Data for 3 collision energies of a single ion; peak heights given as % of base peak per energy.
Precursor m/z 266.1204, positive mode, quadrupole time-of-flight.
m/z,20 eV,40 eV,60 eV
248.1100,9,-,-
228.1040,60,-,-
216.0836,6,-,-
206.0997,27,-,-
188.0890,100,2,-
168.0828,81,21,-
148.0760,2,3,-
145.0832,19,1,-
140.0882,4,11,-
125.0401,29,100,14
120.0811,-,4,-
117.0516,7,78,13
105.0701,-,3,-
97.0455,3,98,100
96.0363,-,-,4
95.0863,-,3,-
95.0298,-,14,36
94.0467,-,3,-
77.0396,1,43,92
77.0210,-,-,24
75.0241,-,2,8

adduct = [M+H]+
formula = C11H17F2NO4
smiles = COC(=O)C(C)NC(=O)C(F)(F)C1(O)CCCC1
